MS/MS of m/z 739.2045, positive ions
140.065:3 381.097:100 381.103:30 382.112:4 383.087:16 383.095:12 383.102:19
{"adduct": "[2M+Na]+", "formula": "C19H19ClN2O3", "precursor_ion": "C38H38Cl2N4NaO6+", "instrument": "Bruker timsTOF Pro 2", "collision_energy": "40 eV", "ccs": "271.9"}
